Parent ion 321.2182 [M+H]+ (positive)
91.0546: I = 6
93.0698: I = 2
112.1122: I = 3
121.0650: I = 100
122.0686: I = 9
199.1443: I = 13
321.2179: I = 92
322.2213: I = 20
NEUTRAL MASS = 320.2100
FORMULA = C18H28N2O3
SMILES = C(c1ccccc1OC)N(CCO)C1CCCN(C(C)C)C1=O
INSTRUMENT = Bruker timsTOF Pro 2
COLLISION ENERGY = 20 eV
CCS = 173.8
